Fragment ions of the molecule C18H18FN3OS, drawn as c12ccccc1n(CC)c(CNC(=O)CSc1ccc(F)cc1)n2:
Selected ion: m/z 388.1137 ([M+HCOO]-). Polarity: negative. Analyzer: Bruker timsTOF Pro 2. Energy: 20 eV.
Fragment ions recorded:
strong (>30%): 127.002 [C6H4FS-] 342.110 [C18H17FN3OS-]
medium (5-30%): 308.119 308.124 343.109
